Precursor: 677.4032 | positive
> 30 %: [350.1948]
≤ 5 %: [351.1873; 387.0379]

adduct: [2M+Na]+
formula: C18H25N5O
fragments: 350.1948 C18H25N5NaO+
instrument: Bruker timsTOF Pro 2
collision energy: 40 eV
ccs: 261.6
